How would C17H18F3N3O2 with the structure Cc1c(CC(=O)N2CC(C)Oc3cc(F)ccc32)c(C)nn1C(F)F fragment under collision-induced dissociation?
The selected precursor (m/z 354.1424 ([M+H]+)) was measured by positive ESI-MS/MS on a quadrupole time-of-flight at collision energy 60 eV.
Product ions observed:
**M [5 to 30%]** 94.0658 / 98.0407 / 104.0306 / 119.0562 / 138.0355 [C7H5FNO+] / 139.0672
**S [over 30%]** 109.0765 [C6H9N2+] / 159.0733 [C7H9F2N2+]
CCS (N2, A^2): 181.3
